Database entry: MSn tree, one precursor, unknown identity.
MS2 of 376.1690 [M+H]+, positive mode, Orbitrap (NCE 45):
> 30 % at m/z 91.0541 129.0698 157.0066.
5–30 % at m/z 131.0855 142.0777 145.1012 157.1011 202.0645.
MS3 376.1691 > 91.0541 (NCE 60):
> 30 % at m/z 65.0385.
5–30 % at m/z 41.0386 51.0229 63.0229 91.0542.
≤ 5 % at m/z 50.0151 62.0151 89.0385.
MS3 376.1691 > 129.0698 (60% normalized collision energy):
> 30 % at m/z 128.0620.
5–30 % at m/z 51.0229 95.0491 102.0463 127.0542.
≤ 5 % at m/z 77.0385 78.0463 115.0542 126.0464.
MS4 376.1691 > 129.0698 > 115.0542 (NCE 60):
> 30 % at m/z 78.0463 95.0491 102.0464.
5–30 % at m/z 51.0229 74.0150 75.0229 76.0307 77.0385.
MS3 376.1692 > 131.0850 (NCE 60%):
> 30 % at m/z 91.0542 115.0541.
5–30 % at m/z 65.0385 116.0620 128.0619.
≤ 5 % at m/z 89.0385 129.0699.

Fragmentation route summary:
C19H26N3O3S+ -(C12H19N3O3S)-> C7H7+
C19H26N3O3S+ -(C9H17N3O3S)-> C10H9+ -(CH2)-> C9H7+
C19H26N3O3S+ -(C9H15N3O3S)-> C10H11+
{"formula": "C19H25N3O3S", "smiles": "CN(C)S(=O)(=O)c1ccc(NCC2(c3ccccc3)CCOCC2)nc1"}
